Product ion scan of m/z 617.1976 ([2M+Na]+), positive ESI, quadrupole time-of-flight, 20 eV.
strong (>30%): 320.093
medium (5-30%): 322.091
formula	C14H19NO4S
fragments	320.093 C14H19NNaO4S+
